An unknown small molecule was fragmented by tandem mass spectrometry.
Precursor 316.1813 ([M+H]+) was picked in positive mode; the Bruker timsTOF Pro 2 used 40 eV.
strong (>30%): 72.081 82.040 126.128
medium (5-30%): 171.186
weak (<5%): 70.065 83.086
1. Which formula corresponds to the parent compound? C13H25N5O2S
2. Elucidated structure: CN(C)CCN(C1CCCCC1)S(=O)(=O)c1cnnn1C
3. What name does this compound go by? N-cyclohexyl-N-[2-(dimethylamino)ethyl]-1-methyl-1H-1,2,3-triazole-5-sulfonamide
